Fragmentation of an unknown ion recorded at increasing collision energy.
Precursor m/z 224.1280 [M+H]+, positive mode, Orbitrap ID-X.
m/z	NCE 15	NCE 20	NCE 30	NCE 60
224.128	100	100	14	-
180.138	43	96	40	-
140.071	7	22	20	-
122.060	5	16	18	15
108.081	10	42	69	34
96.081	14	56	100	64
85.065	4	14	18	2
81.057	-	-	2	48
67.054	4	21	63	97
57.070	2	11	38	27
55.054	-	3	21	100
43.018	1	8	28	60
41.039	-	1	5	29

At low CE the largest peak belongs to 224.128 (C12H18NO3+); by high CE, 55.054 (C4H7+) is largest.
FRAGMENTS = 180.138 C11H18NO+; 140.071 C7H10NO2+; 122.060 C7H8NO+; 108.081 C7H10N+; 96.081 C6H10N+; 85.065 C5H9O+; 81.057 C5H7N+; 67.054 C5H7+
FORMULA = C12H17NO3
SMILES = Cc1cc(C(=O)O)c(C)n1C1CCOCC1
